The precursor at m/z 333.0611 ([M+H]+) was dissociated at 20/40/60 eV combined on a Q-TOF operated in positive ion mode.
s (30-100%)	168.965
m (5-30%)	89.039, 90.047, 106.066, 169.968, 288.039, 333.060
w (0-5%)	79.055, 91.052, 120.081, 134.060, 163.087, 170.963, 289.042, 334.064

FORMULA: C16H17BrN2O
NAME: 2-{[(4-bromophenyl)methyl](methyl)amino}-2-phenylacetamide
SMILES: C(C(N)=O)(c1ccccc1)N(C)Cc1ccc(Br)cc1
